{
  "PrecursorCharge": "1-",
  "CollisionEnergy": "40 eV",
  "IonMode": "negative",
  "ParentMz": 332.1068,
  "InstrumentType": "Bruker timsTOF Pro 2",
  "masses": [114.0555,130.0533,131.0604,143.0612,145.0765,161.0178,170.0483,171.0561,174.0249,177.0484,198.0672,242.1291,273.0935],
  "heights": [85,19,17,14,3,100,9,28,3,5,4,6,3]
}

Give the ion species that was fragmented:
[M-H]-
Which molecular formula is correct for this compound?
C16H19N3O3S
Identify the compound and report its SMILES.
CSCc1nc2ccccc2n1CC(=O)N1CCCC1C(=O)O
